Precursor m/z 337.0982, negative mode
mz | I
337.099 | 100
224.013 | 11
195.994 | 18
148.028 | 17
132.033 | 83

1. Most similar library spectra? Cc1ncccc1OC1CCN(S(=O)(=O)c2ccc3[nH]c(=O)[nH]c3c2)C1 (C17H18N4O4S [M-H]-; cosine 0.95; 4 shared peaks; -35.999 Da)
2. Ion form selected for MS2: [M-H]-
3. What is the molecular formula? C14H18N4O4S
4. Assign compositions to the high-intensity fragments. 224.013 C8H6N3O3S-; 195.994 C7H4N2O3S-; 132.033 C7H4N2O-
5. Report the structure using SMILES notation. O=c1[nH]c2ccc(S(=O)(=O)N3CC(N4CCC(O)C4)C3)cc2[nH]1
6. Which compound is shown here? 5-({3-[(3R)-3-hydroxypyrrolidin-1-yl]azetidin-1-yl}sulfonyl)-2,3-dihydro-1H-1,3-benzodiazol-2-one
7. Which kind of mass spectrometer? Bruker timsTOF Pro 2
8. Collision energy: 20/40/60 eV combined
9. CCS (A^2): 169.1
